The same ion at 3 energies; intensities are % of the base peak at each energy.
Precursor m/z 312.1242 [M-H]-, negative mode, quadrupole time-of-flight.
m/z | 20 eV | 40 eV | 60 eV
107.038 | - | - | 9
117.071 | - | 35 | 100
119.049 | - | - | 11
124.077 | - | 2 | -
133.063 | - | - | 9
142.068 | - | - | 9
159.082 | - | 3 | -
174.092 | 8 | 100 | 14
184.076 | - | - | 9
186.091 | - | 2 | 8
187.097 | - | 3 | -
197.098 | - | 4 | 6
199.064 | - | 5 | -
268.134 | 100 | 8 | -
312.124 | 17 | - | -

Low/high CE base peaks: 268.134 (C17H18NO2-) / 117.071 (C9H9-).
FRAGMENTS	268.134 C17H18NO2-; 174.092 C11H12NO-; 119.049 C8H7O-; 117.071 C9H9-
FORMULA	C18H19NO4
SMILES	Cc1oc(CN(C)C(=O)c2ccc3c(c2)CCC3)cc1C(=O)O
